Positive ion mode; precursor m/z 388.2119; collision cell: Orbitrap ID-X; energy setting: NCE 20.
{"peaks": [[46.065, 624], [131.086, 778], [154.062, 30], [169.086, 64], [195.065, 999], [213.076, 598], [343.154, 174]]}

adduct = [M+H]+
formula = C22H29NO5
smiles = CCC(COC(=O)c1cc(OC)c(OC)c(OC)c1)(c1ccccc1)N(C)C
